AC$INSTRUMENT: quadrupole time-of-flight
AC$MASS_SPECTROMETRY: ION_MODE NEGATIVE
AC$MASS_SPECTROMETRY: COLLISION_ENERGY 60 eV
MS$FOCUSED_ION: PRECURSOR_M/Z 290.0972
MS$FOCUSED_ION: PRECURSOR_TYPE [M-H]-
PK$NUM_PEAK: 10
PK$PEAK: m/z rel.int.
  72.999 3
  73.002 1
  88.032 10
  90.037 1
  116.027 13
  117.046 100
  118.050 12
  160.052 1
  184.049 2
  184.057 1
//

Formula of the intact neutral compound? C14H17N3O2S
Substructures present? amide, benzene ring, pyrazole
Assigned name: 4-(1H-indazole-3-carbonyl)-2,2-dimethyl-1lambda4-thiomorpholin-1-one
Any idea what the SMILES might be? CC1(C)CN(C(=O)c2n[nH]c3ccccc23)CCS1=O
